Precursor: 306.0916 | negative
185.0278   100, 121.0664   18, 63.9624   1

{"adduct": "[M-H]-", "candidate_formulas": "C14H17N3O3S (-0.6 ppm), C14H15ClFN5 (-3.7 ppm), C13H22ClNO3S (-6.6 ppm); 46 CHNOPSFCl formulas within 10 ppm", "formula": "C14H17N3O3S", "groups": "sulfone; methoxy; benzene ring", "smiles": "COCc1ccc(S(=O)(=O)Cc2nc(C3CC3)n[nH]2)cc1", "instrument": "Bruker timsTOF Pro 2", "collision_energy": "20/40/60 eV combined", "ccs": "176.2"}
